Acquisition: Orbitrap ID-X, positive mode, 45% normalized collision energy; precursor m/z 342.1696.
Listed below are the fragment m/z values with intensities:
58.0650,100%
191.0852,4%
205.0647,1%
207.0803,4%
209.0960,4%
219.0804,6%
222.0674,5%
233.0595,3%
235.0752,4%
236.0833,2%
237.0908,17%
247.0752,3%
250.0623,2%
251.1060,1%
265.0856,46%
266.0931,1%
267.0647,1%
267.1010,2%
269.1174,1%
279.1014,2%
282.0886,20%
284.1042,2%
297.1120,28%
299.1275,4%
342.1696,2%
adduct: [M]+
precursor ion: C20H24NO4+
fragments: 297.1120 C18H17O4+, 282.0886 C17H14O4+, 265.0856 C17H13O3+, 237.0908 C16H13O2+, 58.0650 C3H8N+
neutral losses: C2H7N (dimethylamine or ethylamine) to 297.1120
diagnostic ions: 58.0650 = dimethyliminium
formula: C20H24NO4+
class: Alkaloids and derivatives / Aporphines
smiles: COc1ccc2c(c1O)-c1c(O)c(OC)cc3c1C(C2)[N+](C)(C)CC3
name: Magnoflorine
